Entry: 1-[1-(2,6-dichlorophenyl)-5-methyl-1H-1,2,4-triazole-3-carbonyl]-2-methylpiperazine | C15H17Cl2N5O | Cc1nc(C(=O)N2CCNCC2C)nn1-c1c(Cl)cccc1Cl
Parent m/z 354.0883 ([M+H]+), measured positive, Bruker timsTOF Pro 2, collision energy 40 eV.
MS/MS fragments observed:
HIGH, above 30% of base peak: m/z 253.0050	253.9888	297.0316
MID, 5-30%: m/z 184.9674	212.9626	337.0633
LOW, below 5%: m/z 211.9785	271.9994	311.0477	336.0794	354.0876
Collision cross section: 176.6
